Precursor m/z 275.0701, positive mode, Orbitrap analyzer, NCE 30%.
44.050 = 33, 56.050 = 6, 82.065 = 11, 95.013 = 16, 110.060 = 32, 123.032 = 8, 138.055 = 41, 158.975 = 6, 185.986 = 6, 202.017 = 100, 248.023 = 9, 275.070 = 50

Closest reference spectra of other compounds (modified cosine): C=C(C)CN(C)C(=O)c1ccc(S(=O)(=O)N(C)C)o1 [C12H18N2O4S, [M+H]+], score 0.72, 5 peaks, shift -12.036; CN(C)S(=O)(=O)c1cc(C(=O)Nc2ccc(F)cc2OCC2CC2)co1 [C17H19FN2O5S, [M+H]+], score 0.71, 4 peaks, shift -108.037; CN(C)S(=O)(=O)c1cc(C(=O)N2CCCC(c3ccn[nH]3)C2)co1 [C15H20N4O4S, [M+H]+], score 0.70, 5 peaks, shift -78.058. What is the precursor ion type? [M+H]+. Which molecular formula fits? C10H14N2O5S. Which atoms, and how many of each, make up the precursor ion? C10H15N2O5S+. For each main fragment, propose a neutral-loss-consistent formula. 202.017 C7H8NO4S+; 185.986 C6H4NO4S+; 158.975 C5H3O4S+; 138.055 C7H8NO2+; 123.032 C6H5NO2+; 110.060 C6H8NO+; 95.013 C5H3O2+; 44.050 C2H6N+. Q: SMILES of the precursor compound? CN(C)S(=O)(=O)c1ccc(C(=O)N2CC(O)C2)o1.
